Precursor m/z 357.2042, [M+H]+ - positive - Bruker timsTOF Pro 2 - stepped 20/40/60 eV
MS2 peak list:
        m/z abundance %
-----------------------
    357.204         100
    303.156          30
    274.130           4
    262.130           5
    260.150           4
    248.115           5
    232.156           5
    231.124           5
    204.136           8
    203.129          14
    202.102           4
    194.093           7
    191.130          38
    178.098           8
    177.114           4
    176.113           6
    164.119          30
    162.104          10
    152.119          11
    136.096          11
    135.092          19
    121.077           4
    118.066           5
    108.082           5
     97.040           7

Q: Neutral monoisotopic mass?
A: 356.1961
Q: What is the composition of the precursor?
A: C18H25N6O2+
Q: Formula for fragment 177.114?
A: C9H13N4+
Q: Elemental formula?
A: C18H24N6O2
Q: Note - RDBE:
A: 10
Q: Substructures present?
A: imidazole; pyrazole; pyrimidine
Q: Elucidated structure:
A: CC=CCn1c(=O)c2c(nc(-n3nc(CC)cc3CC)n2C)n(C)c1=O
